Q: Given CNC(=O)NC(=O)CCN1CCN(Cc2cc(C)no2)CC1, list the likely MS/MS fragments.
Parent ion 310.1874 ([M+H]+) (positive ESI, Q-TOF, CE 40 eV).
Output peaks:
strong (>30%): 111.093 [C6H11N2+] 151.087 [C8H11N2O+] 194.129 [C10H16N3O+]
medium (5-30%): 96.045 [C5H6NO+] 97.077 [C5H9N2+] 98.085 [C5H10N2+] 99.093 [C5H11N2+] 110.061 [C6H8NO+] 125.108 [C7H13N2+] 141.067 [C6H9N2O2+] 153.103 [C8H13N2O+] 196.108 [C9H14N3O2+] 279.146 [C13H19N4O3+]
weak (<5%): 70.067 [C4H8N+] 94.066 [C6H8N+] 139.087 [C7H11N2O+]
CCS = 176.6
